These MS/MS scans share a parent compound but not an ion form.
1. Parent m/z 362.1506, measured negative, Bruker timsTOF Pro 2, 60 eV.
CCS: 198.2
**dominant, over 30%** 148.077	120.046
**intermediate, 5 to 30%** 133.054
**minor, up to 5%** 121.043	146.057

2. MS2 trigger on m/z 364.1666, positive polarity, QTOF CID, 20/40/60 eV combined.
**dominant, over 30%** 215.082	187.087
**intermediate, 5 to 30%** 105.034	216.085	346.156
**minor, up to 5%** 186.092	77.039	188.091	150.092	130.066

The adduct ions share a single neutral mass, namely 363.1579 from 362.1506 as [M-H]-, 363.1593 from 364.1666 as [M+H]+.
1. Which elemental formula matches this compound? C21H21N3O3
2. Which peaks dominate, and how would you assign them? from the [M+H]+ precursor, 346.156 C21H20N3O2+; 215.082 C12H11N2O2+; 187.087 C11H11N2O+; 186.092 C12H12NO+; 105.034 C7H5O+
3. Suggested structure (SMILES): O=C(CCCc1nnc(-c2ccccc2)o1)N1CCCc2cccc(O)c21
4. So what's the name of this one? 1-(8-hydroxy-1,2,3,4-tetrahydroquinolin-1-yl)-4-(5-phenyl-1,3,4-oxadiazol-2-yl)butan-1-one
